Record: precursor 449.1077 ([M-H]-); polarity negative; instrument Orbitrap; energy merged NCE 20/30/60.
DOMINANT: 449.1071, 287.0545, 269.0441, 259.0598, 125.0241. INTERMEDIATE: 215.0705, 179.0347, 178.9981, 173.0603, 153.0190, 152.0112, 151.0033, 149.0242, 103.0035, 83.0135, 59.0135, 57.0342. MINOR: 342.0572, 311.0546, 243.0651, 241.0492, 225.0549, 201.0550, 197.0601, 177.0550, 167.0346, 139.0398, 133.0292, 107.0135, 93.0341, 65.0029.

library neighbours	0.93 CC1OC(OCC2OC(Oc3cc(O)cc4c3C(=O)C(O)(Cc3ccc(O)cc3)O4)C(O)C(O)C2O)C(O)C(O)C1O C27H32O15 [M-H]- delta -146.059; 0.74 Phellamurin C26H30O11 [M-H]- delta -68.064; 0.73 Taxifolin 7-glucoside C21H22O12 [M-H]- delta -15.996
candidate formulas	C14H24F6O7S (+0.6 ppm), C15H18ClF3N8O3 (+1.6 ppm), C21H19ClN8S (+1.7 ppm), C21H22O11 (-2.7 ppm), C22H27Cl2F3S (-2.9 ppm); 164 CHNOPSFCl formulas within 5 ppm
formula	C21H22O11
fragments	287.0545 C15H11O6-, 269.0441 C15H9O5-, 259.0598 C14H11O5-, 178.9981 C8H3O5-, 151.0033 C7H3O4-, 125.0241 C6H5O3-, 103.0035 C3H3O4-, 57.0342 C3H5O-
class	Flavonoids / Flavonoid glycosides
np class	Shikimates and Phenylpropanoids > Flavonoids
name	Hovetrichoside C
smiles	O=C1c2c(OC3OC(CO)C(O)C(O)C3O)cc(O)cc2OC1(O)Cc1ccc(O)cc1
